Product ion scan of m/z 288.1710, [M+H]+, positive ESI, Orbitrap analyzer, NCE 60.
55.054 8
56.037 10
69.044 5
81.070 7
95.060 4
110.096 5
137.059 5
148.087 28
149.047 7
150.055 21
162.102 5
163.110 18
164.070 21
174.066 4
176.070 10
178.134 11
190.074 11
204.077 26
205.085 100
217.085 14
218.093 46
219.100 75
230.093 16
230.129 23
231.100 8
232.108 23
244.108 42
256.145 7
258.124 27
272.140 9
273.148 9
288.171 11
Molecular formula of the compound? C16H21N3O2
Formula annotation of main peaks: 258.124 C14H16N3O2+, 244.108 C13H14N3O2+, 230.129 C13H16N3O+, 219.100 C11H13N3O2+, 218.093 C11H12N3O2+, 205.085 C10H11N3O2+, 204.077 C10H10N3O2+, 148.087 C8H10N3+
Which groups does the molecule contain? methoxy, benzene ring
Enter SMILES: O(C)c1ccc(-c2nnc3n2CCCCCC3)c(OC)c1
